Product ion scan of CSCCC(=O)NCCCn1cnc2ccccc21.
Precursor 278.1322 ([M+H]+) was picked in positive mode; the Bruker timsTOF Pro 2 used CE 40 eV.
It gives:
75.0262 ... 1.00 [C3H7S+]
84.0445 ... 0.15 [C4H6NO+]
98.0839 ... 0.04
102.0373 ... 0.10 [C4H8NS+]
103.0213 ... 0.37 [C4H7OS+]
112.0760 ... 0.51 [C6H10NO+]
119.0607 ... 0.08 [C7H7N2+]
132.0481 ... 0.08 [C5H10NOS+]
160.0796 ... 0.37 [C7H14NOS+]
